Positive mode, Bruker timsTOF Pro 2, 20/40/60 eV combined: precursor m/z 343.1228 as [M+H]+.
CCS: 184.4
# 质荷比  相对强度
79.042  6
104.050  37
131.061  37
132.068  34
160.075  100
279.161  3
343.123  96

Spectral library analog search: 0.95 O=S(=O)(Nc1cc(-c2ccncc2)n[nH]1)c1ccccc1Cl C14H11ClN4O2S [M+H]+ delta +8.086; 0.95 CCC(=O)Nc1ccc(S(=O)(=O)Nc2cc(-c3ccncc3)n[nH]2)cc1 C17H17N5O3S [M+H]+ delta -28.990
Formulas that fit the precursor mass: C17H18N4O2S (+1.4 ppm), C12H22O11 (-2.0 ppm), C12H21F6O2P (-8.2 ppm), C10H19FN4O8 (-9.3 ppm); 78 CHNOPSFCl formulas within 10 ppm
What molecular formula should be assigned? C17H18N4O2S
Canonical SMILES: c1cccc(C(C)CS(=O)(=O)Nc2cc(-c3ccncc3)n[nH]2)c1
